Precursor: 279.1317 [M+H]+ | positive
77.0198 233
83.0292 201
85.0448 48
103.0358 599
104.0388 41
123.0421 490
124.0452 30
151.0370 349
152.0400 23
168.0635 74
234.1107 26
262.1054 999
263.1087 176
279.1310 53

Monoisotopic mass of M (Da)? 278.1242. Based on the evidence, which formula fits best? C12H17F3N2O2. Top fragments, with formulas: 262.1054 C12H15F3NO2+, 151.0370 C6H6F3O+, 123.0421 C5H6F3+, 103.0358 C5H5F2+, 77.0198 C3H3F2+. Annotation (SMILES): NC(=O)C1CCC(NC(=O)C2(C(F)(F)F)CCC2)C1. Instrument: Bruker timsTOF Pro 2. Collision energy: stepped 20/40/60 eV. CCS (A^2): 157.1.
